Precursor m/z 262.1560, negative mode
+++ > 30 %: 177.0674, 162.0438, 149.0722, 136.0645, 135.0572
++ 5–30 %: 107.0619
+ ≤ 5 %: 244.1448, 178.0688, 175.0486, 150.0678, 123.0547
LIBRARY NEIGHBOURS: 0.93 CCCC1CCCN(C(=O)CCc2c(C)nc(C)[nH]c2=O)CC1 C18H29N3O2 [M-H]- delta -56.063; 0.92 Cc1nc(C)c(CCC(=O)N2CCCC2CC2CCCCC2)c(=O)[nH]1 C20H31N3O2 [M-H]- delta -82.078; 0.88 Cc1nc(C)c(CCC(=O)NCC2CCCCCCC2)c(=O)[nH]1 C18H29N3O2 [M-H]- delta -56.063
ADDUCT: [M-H]-
CANDIDATE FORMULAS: C14H21N3O2 (-0.4 ppm), C7H21N9S (-3.0 ppm), C7H18FN9O (+5.5 ppm), C12H26NO3P (-6.7 ppm), C10H17N9 (+9.8 ppm); 9 CHNOPSFCl formulas within 10 ppm
FORMULA: C14H21N3O2
RDBE: 6
GROUPS: amide; pyrimidine
SMILES: C1(C(C)NC(=O)CCc2c(C)nc(C)[nH]c2=O)CC1
NAME: N-(1-cyclopropylethyl)-3-(2,4-dimethyl-6-oxo-1,6-dihydropyrimidin-5-yl)propanamide
INSTRUMENT: Bruker timsTOF Pro 2
COLLISION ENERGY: 40 eV
CCS: 164.5
